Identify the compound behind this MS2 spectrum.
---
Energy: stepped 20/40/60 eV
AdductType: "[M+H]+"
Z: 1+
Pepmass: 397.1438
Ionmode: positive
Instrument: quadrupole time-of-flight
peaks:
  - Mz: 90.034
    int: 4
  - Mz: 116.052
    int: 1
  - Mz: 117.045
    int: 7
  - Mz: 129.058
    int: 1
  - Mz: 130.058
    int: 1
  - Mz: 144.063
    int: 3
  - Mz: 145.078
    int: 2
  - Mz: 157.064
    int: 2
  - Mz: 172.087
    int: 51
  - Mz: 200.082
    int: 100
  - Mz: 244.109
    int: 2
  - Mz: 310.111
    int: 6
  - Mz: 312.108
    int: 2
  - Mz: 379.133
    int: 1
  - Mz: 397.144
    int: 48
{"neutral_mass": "396.1353", "formula": "C21H21ClN4O2", "rdbe": "13", "smiles": "c1(C(=O)N2CCOC(c3ccccc3Cl)C2)ccc(-c2n[nH]c(CC)n2)cc1"}
